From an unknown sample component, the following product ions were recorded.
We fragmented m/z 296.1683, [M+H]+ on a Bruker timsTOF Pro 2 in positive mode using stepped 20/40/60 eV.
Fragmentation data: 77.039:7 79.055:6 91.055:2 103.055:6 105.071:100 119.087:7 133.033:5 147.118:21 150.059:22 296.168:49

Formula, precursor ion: C16H26NO2S+. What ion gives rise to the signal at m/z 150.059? C5H12NO2S+. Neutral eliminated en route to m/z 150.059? C11H14. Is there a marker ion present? 77.039 = phenyl. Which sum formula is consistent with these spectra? C16H25NO2S. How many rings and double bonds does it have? 5. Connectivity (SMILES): Cc1ccccc1C(C)(C)CNC1CCCS(=O)(=O)C1. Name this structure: 3-{[2-methyl-2-(2-methylphenyl)propyl]amino}-1lambda6-thiane-1,1-dione.
